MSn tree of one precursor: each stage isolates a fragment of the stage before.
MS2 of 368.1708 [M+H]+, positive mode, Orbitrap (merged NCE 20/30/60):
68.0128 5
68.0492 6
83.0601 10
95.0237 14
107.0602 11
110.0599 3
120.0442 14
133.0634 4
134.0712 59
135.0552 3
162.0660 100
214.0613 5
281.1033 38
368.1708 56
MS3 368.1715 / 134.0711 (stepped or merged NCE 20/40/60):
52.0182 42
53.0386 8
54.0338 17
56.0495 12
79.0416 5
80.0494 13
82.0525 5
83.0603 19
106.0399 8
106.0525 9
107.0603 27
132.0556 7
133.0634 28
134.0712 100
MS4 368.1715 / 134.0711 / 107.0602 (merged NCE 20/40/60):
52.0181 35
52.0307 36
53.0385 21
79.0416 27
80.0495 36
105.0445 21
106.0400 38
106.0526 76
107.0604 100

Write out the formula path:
C19H22N5O3+, minus C12H14N2O3 gives C7H8N3+, minus CHN gives C6H7N2+
1. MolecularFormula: C19H21N5O3
2. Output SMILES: C1COCCN1C(=O)c1cccc(NC(=O)c2cnc(C3CC3)nc2N)c1
